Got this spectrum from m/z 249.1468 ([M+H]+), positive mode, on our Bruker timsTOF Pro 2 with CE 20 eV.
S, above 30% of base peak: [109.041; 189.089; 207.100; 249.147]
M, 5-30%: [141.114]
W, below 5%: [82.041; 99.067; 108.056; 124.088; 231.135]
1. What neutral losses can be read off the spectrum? C3H6 (propene) to 207.100
2. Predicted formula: C11H16N6O
3. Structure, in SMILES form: Cc1cc(C(=O)NCc2nncn2C(C)C)[nH]n1
